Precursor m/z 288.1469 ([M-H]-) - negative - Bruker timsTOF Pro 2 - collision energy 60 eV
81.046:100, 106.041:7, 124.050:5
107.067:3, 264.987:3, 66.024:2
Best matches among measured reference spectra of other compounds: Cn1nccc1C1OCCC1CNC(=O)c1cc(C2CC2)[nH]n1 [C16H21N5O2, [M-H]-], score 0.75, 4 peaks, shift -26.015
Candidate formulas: C14H19N5O2 (+1.0 ppm), C14H27NOS2 (+2.7 ppm), C13H24ClN3O2 (-5.3 ppm), C13H23NO6 (+5.7 ppm); 12 CHNOPSFCl formulas within 10 ppm
Which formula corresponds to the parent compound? C14H19N5O2
What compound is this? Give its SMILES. n1c(C(=O)NCC2CCOC2c2nccn2C)c[nH]c1C
